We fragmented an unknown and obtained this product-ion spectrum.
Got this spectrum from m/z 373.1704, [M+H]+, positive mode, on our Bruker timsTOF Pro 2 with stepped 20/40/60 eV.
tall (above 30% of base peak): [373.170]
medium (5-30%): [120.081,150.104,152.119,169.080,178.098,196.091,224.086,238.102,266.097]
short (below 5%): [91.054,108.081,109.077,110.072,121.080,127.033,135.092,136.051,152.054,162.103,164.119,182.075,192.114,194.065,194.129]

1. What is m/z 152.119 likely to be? C8H14N3+
2. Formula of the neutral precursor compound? C19H24N4O2S
3. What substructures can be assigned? amide; thioether; benzene ring; pyrazole
4. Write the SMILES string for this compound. Cc1cccc(NC(=O)CSCC(=O)Nc2c3c(nn2C)CCCC3)c1
